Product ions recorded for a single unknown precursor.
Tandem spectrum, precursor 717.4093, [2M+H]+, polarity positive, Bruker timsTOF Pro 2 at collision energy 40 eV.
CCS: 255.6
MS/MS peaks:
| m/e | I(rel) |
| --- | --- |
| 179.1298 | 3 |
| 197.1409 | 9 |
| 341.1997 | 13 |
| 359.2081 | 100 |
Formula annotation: C19H26N4O3. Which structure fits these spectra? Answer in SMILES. COc1ccc(C)cc1CC(=O)NCC1CC(c2nncn2C)CC1O.
